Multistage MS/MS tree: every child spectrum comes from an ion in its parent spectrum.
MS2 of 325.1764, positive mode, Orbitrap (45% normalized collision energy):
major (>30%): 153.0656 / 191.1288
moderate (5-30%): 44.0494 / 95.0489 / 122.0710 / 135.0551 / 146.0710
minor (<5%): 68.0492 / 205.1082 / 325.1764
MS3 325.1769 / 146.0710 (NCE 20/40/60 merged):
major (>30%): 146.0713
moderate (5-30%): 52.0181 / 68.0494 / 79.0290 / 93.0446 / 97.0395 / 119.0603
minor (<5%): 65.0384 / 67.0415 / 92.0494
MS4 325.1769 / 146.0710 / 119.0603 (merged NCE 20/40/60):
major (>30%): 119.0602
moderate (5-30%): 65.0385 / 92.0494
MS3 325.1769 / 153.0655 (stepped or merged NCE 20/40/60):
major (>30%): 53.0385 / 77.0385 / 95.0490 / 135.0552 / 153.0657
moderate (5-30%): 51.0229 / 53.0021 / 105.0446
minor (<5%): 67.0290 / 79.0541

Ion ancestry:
C17H21N6O+, minus C9H13N3O gives C8H8N3+, minus CHN gives C7H7N2+
- What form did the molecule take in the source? [M+H]+
- Predicted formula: C17H20N6O
- Molecular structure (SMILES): O=C(c1cc(C2CC2)[nH]n1)N1CC2CN(c3ncccn3)CC2C1
